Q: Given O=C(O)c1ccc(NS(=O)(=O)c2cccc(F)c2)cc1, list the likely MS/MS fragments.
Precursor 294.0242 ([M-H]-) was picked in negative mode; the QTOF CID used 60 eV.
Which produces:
over 30%: [92.0513]
5 to 30%: [184.0563	91.0432 [C6H5N-]	90.0353 [C6H4N-]]
up to 5%: [186.0728	164.0500	116.0519	111.0249	110.0415	95.0313 [C6H4F-]]
CCS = 160.8
